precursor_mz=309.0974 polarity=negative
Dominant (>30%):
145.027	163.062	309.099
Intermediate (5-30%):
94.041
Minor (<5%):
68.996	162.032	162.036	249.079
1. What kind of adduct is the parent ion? [M-H]-
2. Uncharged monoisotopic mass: 310.1041
3. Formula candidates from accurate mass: C16H17ClF2N2 (-0.5 ppm), C9H19N4O6P (+1.5 ppm), C14H13F3N4O (+1.7 ppm), C11H22N2O4S2 (+8.3 ppm); 49 CHNOPSFCl formulas within 10 ppm
4. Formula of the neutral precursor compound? C14H13F3N4O
5. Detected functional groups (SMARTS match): amide; benzene ring; trifluoromethyl
6. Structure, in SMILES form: C(F)(F)(F)c1ccccc1C(=O)NCCNc1cnccn1
7. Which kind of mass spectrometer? Bruker timsTOF Pro 2
8. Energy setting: 20/40/60 eV combined
9. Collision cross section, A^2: 165.3
